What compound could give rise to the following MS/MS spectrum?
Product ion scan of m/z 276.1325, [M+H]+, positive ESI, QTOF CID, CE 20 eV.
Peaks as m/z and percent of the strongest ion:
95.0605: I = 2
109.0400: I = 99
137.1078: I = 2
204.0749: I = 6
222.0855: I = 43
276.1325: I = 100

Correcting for [M+H]+, the parent compound comes out at 276.1325 - 1.0073 = 275.1252 Da.
Of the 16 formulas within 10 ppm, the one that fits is C12H16F3N3O (+2.5 ppm, RDBE 5).
Here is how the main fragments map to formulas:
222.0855 C8H11F3N3O+, loss of C4H6
204.0749 C8H9F3N3+, loss of C4H8O
109.0400 C5H5N2O+, loss of C7H12F3N
Annotation: Cn1cc(C(=O)N(CCC(F)(F)F)C2CCC2)cn1, C12H16F3N3O
